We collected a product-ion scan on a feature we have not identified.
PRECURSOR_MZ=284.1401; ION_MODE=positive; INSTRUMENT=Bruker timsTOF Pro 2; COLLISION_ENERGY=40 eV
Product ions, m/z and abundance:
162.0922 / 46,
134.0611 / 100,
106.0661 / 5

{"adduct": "[M+H]+", "formula": "C16H17N3O2", "smiles": "O=C(NC1CCCOC1c1ccncc1)c1ccccn1", "name": "N-[(2R,3S)-2-(pyridin-4-yl)oxan-3-yl]pyridine-2-carboxamide"}
